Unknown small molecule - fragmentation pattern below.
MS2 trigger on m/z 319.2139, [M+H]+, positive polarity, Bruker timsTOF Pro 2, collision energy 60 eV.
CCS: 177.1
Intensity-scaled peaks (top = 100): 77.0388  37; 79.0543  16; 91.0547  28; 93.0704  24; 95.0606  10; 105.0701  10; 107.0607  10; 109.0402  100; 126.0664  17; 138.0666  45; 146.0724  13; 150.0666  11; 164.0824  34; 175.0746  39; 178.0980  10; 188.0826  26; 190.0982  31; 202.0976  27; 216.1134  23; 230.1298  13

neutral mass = 318.2056
precursor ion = C17H27N4O2+
fragments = 138.0666 C6H8N3O+, 109.0402 C5H5N2O+, 77.0388 C6H5+
formula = C17H26N4O2
rdbe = 7
groups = amide; methoxy; aniline nitrogen; piperidine; pyrimidine
smiles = CCC(=O)NC1C2CCCN(c3nccc(OC)n3)C2C1(C)C
